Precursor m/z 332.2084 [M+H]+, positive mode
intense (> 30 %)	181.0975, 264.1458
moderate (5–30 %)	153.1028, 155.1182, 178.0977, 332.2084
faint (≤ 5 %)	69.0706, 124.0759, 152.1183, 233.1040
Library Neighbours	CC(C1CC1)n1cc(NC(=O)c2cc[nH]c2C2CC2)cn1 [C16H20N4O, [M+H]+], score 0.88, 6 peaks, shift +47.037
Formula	C17H25N5O2
Precursor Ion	C17H26N5O2+
Fragments	264.1458 C12H18N5O2+; 181.0975 C9H13N2O2+; 178.0977 C9H12N3O+; 155.1182 C8H15N2O+; 153.1028 C8H13N2O+; 69.0706 C5H9+
Rdbe	8
Smiles	CC(C1CC1)n1cc(NC(=O)N2CCCC3C(=O)N(C)CC32)cn1
Instrument	Bruker timsTOF Pro 2
Collision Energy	20 eV
Ccs	191.9
